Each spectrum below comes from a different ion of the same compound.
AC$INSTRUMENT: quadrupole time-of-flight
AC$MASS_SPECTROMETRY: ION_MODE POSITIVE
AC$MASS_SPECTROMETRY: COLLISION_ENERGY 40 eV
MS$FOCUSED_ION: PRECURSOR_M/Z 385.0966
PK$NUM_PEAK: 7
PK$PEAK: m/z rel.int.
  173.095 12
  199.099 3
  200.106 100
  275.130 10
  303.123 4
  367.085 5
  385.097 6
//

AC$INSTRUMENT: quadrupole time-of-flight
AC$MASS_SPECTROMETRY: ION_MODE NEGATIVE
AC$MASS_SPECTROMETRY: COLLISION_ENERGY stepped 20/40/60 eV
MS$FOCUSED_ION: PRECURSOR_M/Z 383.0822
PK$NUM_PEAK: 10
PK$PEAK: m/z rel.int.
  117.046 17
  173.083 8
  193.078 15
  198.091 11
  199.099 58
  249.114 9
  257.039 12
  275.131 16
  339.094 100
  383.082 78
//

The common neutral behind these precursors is 384.0893 from 385.0966 as [M+H]+; 384.0895 from 383.0822 as [M-H]-.
Formula	C18H16N4O4S
Fragments	from the [M+H]+ precursor, 367.085 C18H15N4O3S+
Smiles	c1cc(C(=O)O)cc(S(=O)(=O)Nc2cccc(-c3nnc4n3CCC4)c2)c1
